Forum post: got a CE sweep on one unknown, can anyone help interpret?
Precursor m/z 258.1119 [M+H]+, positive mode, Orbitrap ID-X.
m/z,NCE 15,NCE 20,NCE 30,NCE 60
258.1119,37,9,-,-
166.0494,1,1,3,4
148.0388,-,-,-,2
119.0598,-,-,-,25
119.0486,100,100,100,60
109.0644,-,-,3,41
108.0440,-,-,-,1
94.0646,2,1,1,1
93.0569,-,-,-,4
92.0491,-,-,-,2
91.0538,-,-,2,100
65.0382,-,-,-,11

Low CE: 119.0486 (C8H7O+) most intense. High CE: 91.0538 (C7H7+) most intense.
{"fragments": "119.0486 C8H7O+; 91.0538 C7H7+; 65.0382 C5H5+", "formula": "C15H15NO3", "name": "tolmetin", "smiles": "Cc1ccc(C(=O)c2ccc(CC(=O)O)n2C)cc1"}
